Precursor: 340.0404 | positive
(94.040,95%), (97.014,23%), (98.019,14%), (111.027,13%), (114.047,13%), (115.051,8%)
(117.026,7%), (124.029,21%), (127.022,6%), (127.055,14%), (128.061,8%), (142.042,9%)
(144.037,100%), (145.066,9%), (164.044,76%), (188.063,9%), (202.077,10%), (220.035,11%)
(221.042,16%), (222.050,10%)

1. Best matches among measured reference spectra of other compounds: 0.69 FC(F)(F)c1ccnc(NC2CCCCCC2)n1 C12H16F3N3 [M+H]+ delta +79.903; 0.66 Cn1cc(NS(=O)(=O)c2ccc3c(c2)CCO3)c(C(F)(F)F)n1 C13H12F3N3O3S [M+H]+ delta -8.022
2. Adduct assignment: [M+H]+
3. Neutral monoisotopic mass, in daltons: 339.0323
4. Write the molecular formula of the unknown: C11H12F3N3O2S2
5. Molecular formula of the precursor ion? C11H13F3N3O2S2+
6. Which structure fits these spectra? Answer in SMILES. Cc1cc(S(=O)(=O)Nc2cn(C)nc2C(F)(F)F)c(C)s1
7. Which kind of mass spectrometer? Bruker timsTOF Pro 2
8. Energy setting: 60 eV
9. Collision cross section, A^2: 170.9
